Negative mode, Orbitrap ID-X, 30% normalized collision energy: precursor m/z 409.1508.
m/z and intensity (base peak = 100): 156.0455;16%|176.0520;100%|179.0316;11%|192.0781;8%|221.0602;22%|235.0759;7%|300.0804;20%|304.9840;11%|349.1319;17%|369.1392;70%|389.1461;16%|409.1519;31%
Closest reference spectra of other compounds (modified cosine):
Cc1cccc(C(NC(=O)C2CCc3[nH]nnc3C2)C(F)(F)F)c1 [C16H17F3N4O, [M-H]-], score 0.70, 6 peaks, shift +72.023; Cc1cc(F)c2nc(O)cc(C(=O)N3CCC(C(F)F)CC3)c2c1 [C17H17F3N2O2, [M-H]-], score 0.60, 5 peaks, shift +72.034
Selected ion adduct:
[M-H]-
Formula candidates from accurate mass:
C17H27FO10 (-1.8 ppm), C19H21F3N4O3 (+3.7 ppm), C21H27FO5S (+4.3 ppm), C16H25F3N4O3S (-4.6 ppm), C15H20F2N10S (+4.8 ppm); 78 CHNOPSFCl formulas within 5 ppm
Predicted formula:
C19H21F3N4O3
Parent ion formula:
C19H20F3N4O3-
Q: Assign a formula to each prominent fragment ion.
369.1392 C19H18FN4O3-, 349.1319 C19H17N4O3-, 176.0520 C10H7FNO-
Predicted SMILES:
O=C(Nc1ccn(CC(=O)N2CCOCC2)n1)c1ccccc1CCC(F)(F)F
